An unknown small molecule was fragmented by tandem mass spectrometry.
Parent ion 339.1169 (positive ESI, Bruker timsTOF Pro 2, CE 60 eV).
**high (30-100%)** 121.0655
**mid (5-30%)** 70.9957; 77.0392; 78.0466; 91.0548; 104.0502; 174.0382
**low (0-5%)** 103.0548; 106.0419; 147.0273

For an [M+H]+ ion, the uncharged species has mass 339.1169 - 1.0073 = 338.1096 Da.
10 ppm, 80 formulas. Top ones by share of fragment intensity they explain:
C12H18N8S2 +0.1 ppm, 100%
C16H19FN2O3S -1.2 ppm, 100%
C13H17F3N2O5 +2.0 ppm, 100%
C19H18N2O2S +2.1 ppm, 100%
C14H19ClN6S +4.7 ppm, 100%
Explained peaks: C19H18N2O2S ties C12H18N8S2. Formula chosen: C19H18N2O2S (+2.1 ppm, RDBE 12).
Major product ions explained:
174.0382 C10H8NS+, loss of C9H11NO2
121.0655 C8H9O+, loss of C11H10N2OS; methoxybenzyl
106.0419 C7H6O+, loss of C12H13N2OS
104.0502 C7H6N+, loss of C12H13NO2S
91.0548 C7H7+, loss of C12H12N2O2S; benzyl/tropylium
78.0466 C6H6+, loss of C13H13N2O2S
77.0392 C6H5+, loss of C13H14N2O2S; phenyl
Substructure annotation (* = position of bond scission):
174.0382 *Cc1csc(-c2ccccc2)n1
121.0655 *Cc1ccc(OC)cc1
106.0419 *c1ccc(OC)cc1
91.0548 *Cc1ccc(*)cc1
What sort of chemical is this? Benzene and substituted derivatives
Pretty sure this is COc1ccc(CC(=O)NCc2csc(-c3ccccc3)n2)cc1 - formula checks out as C19H18N2O2S.
